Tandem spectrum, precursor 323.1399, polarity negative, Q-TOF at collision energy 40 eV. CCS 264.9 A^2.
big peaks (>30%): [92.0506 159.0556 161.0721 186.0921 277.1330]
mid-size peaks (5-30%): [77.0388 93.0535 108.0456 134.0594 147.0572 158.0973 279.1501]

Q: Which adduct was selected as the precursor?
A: [M-H]-
Q: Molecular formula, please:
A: C19H20N2O3
Q: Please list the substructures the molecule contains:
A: carboxylic acid; amide; benzene ring; pyridine; piperidine
Q: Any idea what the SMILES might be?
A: Cc1ccc(C(=O)N2CCC(c3ccccc3C(=O)O)CC2)cn1
